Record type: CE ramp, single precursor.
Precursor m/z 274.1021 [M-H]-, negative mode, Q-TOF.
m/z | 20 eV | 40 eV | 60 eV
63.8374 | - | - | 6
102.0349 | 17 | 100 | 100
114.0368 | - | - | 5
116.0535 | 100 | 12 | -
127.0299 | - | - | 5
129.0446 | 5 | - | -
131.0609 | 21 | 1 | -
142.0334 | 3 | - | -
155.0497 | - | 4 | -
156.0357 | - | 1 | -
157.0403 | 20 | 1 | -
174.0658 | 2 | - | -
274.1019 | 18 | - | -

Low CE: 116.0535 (C5H10NS-) most intense. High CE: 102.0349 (C7H4N-) most intense.
formula	C14H17N3OS
smiles	C(=O)(NCc1cccc(C#N)c1)NC1CCCSC1
